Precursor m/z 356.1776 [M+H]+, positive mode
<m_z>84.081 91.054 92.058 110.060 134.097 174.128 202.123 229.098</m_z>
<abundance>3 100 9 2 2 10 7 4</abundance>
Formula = C20H22FN3O2
Fragments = 229.098 C13H13N2O2+; 202.123 C13H16NO+; 174.128 C12H16N+; 91.054 C7H7+; 84.081 C5H10N+
Smiles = NC(=O)c1ccc(F)c(NC(=O)C2CCCN(Cc3ccccc3)C2)c1
Instrument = Bruker timsTOF Pro 2
Collision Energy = 40 eV
Ccs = 181.2
